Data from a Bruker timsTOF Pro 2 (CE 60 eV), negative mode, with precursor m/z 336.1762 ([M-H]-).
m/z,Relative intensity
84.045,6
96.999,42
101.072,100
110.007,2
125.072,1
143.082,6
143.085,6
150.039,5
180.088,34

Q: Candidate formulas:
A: C17H27N3O2S (+3.2 ppm), C14H25F2N3O4 (+6.4 ppm), C14H31N3O2S2 (-6.8 ppm), C12H25F2N7S (-7.5 ppm); 28 CHNOPSFCl formulas within 10 ppm
Q: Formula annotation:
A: C17H27N3O2S
Q: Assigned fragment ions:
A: 101.072 C4H9N2O-; 96.999 C4H3NS-; 84.045 C4H6NO-
Q: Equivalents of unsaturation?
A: 6
Q: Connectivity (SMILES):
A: CC(=O)NC(C)(C)C(=O)NCCc1nc(C2CCCCC2)cs1
